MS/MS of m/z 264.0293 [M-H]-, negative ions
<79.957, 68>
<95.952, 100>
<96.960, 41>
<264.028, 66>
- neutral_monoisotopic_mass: 265.0369
- Write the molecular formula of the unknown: C7H11N3O6S
- What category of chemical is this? Carboxylic acids and derivatives / Amino acids, peptides, and analogues
- Structural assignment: NC(=O)C1CCC2CN1C(=O)N2OS(=O)(=O)O
- Any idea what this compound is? Avibactam
- Instrument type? Orbitrap ID-X
- Collision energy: 30% (normalized)
